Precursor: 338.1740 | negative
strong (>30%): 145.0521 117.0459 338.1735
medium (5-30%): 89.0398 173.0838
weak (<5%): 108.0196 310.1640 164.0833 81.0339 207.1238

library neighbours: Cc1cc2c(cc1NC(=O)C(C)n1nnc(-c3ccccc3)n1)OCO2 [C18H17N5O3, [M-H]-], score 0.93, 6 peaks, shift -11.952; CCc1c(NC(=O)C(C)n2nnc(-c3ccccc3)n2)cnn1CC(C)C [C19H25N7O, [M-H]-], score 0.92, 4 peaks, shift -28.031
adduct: [M-H]-
formula: C17H21N7O
smiles: c1ccccc1-c1nnn(C(C)C(=O)Nc2cnn(C(C)(C)C)c2)n1
instrument: Bruker timsTOF Pro 2
collision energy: stepped 20/40/60 eV
ccs: 195.3
